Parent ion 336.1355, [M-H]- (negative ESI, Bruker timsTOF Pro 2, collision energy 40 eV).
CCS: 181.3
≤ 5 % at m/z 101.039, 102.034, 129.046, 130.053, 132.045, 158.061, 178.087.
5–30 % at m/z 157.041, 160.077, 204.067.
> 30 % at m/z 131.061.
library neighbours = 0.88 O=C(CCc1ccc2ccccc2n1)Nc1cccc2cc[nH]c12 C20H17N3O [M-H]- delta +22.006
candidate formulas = C19H19N3O3 (+0.4 ppm), C11H21ClFN7O2 (-0.5 ppm), C14H19F4N3O2 (+4.3 ppm), C12H24FN5OS2 (+6.4 ppm); 51 CHNOPSFCl formulas within 10 ppm
formula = C19H19N3O3
rdbe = 12
groups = carboxylic acid; amide; benzene ring; pyrazole
smiles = CC(Cc1ccc(NC(=O)Cc2n[nH]c3ccccc23)cc1)C(=O)O
